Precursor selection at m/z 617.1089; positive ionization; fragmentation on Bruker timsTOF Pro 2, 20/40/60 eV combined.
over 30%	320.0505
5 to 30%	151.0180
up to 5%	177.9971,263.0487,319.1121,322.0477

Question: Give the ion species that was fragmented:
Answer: [2M+Na]+
Question: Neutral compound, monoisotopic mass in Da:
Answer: 297.0606
Question: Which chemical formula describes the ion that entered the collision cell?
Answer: C24H30N6NaO4S4+
Question: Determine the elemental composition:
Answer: C12H15N3O2S2
Question: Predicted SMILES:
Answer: CSc1c[nH]nc1NS(=O)(=O)c1ccc(C)c(C)c1
Question: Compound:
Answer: 3,4-dimethyl-N-[4-(methylsulfanyl)-1H-pyrazol-3-yl]benzene-1-sulfonamide
